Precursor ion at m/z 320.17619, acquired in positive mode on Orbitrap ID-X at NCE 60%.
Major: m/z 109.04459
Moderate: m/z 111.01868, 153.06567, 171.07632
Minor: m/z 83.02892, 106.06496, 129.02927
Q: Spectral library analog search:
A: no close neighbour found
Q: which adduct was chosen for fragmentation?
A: [M+H]+
Q: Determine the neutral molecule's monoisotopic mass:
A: 319.1696
Q: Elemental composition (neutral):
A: C17H22FN3O2
Q: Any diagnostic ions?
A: 109.04459 = fluorobenzyl
Q: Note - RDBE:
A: 8
Q: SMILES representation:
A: CCCOc1nn(CCC)cc1C(=O)NCc1ccc(F)cc1
